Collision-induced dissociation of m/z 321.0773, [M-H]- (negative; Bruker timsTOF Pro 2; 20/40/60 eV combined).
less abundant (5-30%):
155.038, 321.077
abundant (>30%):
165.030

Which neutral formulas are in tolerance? C14H17F3O3S (-1.5 ppm), C14H15ClN4O3 (+4.1 ppm), C12H19O8P (+8.8 ppm); 85 CHNOPSFCl formulas within 10 ppm. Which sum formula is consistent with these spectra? C14H15ClN4O3. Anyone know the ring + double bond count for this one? 9. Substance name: N-[(5-carbamoylfuran-2-yl)methyl]-5-chloro-2-(propan-2-yl)pyrimidine-4-carboxamide. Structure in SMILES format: CC(C)c1ncc(Cl)c(C(=O)NCc2ccc(C(N)=O)o2)n1.
